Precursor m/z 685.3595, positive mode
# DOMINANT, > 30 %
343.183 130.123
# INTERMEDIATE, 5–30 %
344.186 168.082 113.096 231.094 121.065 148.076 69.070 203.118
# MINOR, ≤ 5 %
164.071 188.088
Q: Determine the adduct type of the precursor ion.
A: [2M+H]+
Q: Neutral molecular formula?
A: C17H24F2N2O3
Q: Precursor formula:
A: C34H49F4N4O6+
Q: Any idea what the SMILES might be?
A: CC1CC(NC(=O)NCCc2ccccc2OC(F)F)CC(C)O1
Q: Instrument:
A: Bruker timsTOF Pro 2
Q: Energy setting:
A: stepped 20/40/60 eV
Q: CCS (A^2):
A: 261.3
